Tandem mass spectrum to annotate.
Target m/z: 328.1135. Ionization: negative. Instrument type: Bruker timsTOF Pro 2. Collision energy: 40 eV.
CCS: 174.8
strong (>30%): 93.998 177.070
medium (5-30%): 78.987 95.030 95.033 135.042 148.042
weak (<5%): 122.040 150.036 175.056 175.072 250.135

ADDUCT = [M-H]-
PRECURSOR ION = C14H19FN3O3S-
FRAGMENTS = 250.135 C13H17FN3O-, 177.070 C6H13N2O2S-, 95.030 C6H4F-, 93.998 CH4NO2S-, 78.987 CH3O2S-
FORMULA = C14H20FN3O3S
SMILES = CS(=O)(=O)N1CCC(CNC(=O)NCc2ccc(F)cc2)C1
